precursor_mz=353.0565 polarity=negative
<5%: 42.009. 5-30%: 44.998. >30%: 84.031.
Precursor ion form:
[M+HCOO]-
Mass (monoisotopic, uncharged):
308.0589
Possible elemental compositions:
C17H12ClF3 (+1.1 ppm), C8H17FO9S (+1.8 ppm), C12H10ClFN6O (-1.8 ppm), C14H13ClF4O (-2.6 ppm), C15H8F4N2O (+3.3 ppm); 43 CHNOPSFCl formulas within 5 ppm
Based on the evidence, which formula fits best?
C12H10ClFN6O
Product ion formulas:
84.031 CH2N5-
Predicted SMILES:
Nc1nnnn1NCc1ccc(-c2ccc(F)c(Cl)c2)o1
Instrument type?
Orbitrap ID-X
Energy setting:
20% (normalized)
